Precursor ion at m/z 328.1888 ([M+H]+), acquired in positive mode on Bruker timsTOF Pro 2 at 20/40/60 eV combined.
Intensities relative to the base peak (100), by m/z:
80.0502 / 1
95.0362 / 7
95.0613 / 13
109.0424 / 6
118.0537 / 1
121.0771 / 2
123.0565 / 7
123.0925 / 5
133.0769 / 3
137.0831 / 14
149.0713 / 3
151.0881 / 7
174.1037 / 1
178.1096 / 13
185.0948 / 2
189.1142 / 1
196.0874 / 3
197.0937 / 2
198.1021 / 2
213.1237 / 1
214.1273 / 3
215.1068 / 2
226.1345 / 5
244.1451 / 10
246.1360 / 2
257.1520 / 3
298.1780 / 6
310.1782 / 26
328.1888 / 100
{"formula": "C16H21N7O", "smiles": "C1(Nc2cc(CCC)nc3ncnn23)CCOC1c1ccnn1C"}
